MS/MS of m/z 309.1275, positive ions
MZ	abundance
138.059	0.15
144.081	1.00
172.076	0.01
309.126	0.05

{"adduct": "[M+H]+", "formula": "C15H20N2O3S", "fragments": "144.081 C10H10N+; 138.059 C4H12NO2S+", "smiles": "CCS(=O)(=O)CCNC(=O)Cc1c[nH]c2cc(C)ccc12", "name": "N-[2-(ethanesulfonyl)ethyl]-2-(6-methyl-1H-indol-3-yl)acetamide", "instrument": "Bruker timsTOF Pro 2", "collision_energy": "20 eV", "ccs": "172.0"}
